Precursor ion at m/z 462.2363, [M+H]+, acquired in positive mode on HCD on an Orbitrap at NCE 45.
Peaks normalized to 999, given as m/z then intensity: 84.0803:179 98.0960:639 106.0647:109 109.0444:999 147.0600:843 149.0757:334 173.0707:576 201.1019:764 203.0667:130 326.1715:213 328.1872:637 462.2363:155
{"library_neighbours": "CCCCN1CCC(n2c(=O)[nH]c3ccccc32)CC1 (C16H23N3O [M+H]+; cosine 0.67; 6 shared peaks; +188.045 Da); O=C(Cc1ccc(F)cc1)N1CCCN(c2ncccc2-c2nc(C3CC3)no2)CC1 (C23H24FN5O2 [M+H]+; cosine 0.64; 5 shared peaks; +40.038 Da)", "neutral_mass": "461.2279", "candidate_formulas": "C22H34ClF6N (+1.4 ppm), C22H31F4N3O3 (-2.5 ppm), C28H29F2N3O (+2.5 ppm), C19H35N5O6S (-3.9 ppm); 73 CHNOPSFCl formulas within 5 ppm", "formula": "C28H29F2N3O", "fragments": "328.1872 C21H24F2N+; 326.1715 C21H22F2N+; 201.1019 C12H13N2O+; 173.0707 C10H9N2O+; 149.0757 C10H10F+; 147.0600 C10H8F+; 109.0444 C7H6F+; 98.0960 C6H12N+", "class": "Benzene and substituted derivatives / Diphenylmethanes", "smiles": "O=c1[nH]c2ccccc2n1C1CCN(CCCC(c2ccc(F)cc2)c2ccc(F)cc2)CC1", "name": "pimozide"}
